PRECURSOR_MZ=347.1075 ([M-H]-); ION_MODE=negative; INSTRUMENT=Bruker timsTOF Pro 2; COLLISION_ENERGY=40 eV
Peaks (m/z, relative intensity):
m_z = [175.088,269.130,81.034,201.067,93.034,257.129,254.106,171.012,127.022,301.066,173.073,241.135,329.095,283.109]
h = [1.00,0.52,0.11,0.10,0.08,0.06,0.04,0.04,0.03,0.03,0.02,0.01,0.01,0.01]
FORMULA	C17H20N2O4S
SMILES	O=C(CC1(C(=O)O)CCSC1)Nc1cccc(N2CCCC2=O)c1
